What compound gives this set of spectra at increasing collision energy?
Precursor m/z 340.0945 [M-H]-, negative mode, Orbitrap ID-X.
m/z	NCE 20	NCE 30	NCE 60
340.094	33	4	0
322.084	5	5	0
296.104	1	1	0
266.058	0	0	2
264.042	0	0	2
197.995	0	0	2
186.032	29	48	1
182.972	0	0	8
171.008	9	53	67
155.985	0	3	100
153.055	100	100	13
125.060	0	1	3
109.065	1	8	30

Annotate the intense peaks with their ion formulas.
186.032 C8H9ClNO2-; 109.065 C7H9O-
Molecular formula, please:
C16H20ClNO5
What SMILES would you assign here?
COc1cc(NC(=O)C2CCCCC2C(=O)O)c(OC)cc1Cl
